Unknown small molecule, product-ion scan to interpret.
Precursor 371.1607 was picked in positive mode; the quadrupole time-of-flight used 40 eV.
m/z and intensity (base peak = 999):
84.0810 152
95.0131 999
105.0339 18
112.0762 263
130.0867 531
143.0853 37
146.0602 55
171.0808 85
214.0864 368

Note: [M+H]+ assumed; M = 371.1607 - 1.0073 = 370.1534 Da.
Accurate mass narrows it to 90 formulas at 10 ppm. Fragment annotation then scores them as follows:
C13H22N8O3S -0.4 ppm, 100%
C20H22N2O5 +1.5 ppm, 100%
C15H23ClN6O3 +3.8 ppm, 100%
C14H23N6O4P +4.3 ppm, 100%
Rather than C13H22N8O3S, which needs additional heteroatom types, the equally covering C20H22N2O5 is selected (+1.5 ppm, RDBE 11).
The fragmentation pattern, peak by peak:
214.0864 C13H12NO2+, loss of C7H11NO3
130.0867 C6H12NO2+, loss of C14H11NO3
112.0762 C6H10NO+, loss of C14H13NO4
95.0131 C5H3O2+, loss of C15H20N2O3
84.0810 C5H10N+, loss of C15H13NO5; tetrahydropyridinium (piperidine type)
Rough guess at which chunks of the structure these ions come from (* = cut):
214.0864 *C(Cc1ccccc1)NC(=O)c1ccco1
130.0867 *N1CCCC(C(=O)O)C1
95.0131 *C(=O)c1ccco1
84.0810 *C1CCCN(*)C1
We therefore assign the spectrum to O=C(NC(Cc1ccccc1)C(=O)N1CCCC(C(=O)O)C1)c1ccco1, a compound of formula C20H22N2O5.
Stereochemistry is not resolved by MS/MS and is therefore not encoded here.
